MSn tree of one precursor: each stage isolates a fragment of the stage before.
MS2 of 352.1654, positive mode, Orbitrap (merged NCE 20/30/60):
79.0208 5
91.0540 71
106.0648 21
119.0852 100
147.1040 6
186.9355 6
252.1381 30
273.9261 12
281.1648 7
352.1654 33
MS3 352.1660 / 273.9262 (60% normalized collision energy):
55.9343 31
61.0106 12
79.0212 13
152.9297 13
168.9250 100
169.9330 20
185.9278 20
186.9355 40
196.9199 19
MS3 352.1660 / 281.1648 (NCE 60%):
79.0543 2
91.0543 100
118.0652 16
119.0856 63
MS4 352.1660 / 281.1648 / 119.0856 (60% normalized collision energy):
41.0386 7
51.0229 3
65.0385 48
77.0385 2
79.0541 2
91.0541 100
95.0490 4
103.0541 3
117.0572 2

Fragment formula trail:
C20H22N3O3+, minus C2HNO2 gives C18H21N2O+, minus C9H10N2O gives C9H11+
Question: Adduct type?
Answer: [M+H]+
Question: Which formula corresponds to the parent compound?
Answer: C20H21N3O3
Question: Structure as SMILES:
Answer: CC(C)(C(=O)Nc1ccc(CC2NC(=O)NC2=O)cc1)c1ccccc1
